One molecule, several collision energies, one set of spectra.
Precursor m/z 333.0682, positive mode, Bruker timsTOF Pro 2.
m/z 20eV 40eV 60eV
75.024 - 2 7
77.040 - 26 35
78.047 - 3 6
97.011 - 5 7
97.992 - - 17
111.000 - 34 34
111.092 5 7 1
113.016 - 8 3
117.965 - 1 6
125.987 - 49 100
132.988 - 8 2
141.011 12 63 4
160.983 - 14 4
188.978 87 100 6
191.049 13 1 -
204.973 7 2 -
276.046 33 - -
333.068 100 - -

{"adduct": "[M+H]+", "formula": "C13H17ClN2O4S", "smiles": "COc1ccc(Cl)c(S(=O)(=O)NC2C(=O)NCC2(C)C)c1", "name": "2-chloro-N-(4,4-dimethyl-2-oxopyrrolidin-3-yl)-5-methoxybenzene-1-sulfonamide"}
